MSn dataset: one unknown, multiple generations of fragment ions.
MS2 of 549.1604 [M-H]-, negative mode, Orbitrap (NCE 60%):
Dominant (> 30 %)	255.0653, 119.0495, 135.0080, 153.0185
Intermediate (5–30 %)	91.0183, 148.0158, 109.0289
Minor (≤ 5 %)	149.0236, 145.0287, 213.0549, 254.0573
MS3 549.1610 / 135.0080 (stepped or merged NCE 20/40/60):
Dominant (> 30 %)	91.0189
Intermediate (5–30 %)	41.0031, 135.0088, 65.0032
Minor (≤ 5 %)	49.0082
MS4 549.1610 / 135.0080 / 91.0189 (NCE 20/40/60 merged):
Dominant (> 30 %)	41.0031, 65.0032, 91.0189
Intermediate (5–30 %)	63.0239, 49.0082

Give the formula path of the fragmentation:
C26H29O13-, minus C19H26O10 gives C7H3O3-, minus CO2 gives C6H3O-
Candidate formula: C26H30O13
Best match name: Licraside
Canonical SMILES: O=C(C=Cc1ccc(O)cc1)c1ccc(OC2OC(CO)C(O)C(O)C2OC2OCC(O)(CO)C2O)cc1O
Genus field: Glycyrrhiza
